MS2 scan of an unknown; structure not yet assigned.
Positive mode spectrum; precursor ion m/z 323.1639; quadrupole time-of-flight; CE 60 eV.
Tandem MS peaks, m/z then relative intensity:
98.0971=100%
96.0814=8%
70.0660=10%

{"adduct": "[M+H]+", "neutral_mass": "322.1560", "precursor_ion": "C16H24ClN4O+", "fragments": "98.0971 C6H12N+; 96.0814 C6H10N+; 70.0660 C4H8N+", "formula": "C16H23ClN4O", "rdbe": "7", "groups": "amide; tertiary amine; pyridine; piperidine; piperazine; aryl chloride", "smiles": "CN1CCCC(N2CCN(C(=O)c3cc(Cl)ccn3)CC2)C1", "name": "1-(4-chloropyridine-2-carbonyl)-4-(1-methylpiperidin-3-yl)piperazine"}
